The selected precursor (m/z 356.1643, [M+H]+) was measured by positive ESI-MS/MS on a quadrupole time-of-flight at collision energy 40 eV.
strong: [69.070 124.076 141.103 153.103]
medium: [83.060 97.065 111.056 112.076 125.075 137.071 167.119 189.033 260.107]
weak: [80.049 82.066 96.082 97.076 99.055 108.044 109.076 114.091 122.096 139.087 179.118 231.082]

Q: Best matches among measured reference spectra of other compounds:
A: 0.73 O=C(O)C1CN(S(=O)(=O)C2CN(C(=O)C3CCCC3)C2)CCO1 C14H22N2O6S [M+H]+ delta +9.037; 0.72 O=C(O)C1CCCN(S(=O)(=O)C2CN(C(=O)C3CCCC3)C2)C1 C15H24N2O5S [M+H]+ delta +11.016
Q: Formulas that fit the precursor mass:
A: C16H25N3O4S (+1.3 ppm), C22H20F3N (+6.3 ppm), C13H29N3O4S2 (-8.2 ppm), C19H27ClFNS (+9.4 ppm); 56 CHNOPSFCl formulas within 10 ppm
Q: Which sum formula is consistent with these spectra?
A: C16H25N3O4S
Q: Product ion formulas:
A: 260.107 C10H18N3O3S+; 141.103 C7H13N2O+; 124.076 C7H10NO+; 112.076 C6H10NO+; 69.070 C5H9+
Q: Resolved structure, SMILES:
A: CC(C)c1cc(CNS(=O)(=O)C2CN(C(=O)C3CCCC3)C2)on1
